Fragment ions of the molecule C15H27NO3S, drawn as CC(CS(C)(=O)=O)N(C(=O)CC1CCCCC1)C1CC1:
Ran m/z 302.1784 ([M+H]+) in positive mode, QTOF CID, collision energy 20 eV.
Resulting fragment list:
{97.1023, 128} [C7H13+]
{125.0969, 146} [C8H13O+]
{178.0905, 999} [C7H16NO2S+]
{302.1792, 21} [C15H28NO3S+]
